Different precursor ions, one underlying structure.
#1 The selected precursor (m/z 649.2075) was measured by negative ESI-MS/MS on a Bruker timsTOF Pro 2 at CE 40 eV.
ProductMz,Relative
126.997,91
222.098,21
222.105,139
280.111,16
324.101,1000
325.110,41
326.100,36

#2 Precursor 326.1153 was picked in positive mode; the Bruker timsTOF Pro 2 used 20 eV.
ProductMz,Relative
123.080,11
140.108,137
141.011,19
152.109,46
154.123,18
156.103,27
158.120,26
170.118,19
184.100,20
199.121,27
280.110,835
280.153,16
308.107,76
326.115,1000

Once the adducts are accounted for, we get 325.1074 from 649.2075 as [2M-H]-; 325.1080 from 326.1153 as [M+H]+.
So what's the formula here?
C16H20ClNO4
Annotate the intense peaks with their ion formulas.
from the [M+H]+ precursor, 308.107 C16H19ClNO3+; 280.110 C15H19ClNO2+; 152.109 C9H14NO+; 140.108 C8H14NO+
Predicted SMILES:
O=C(O)CC1CCCN(C(=O)COc2ccc(Cl)cc2)CC1
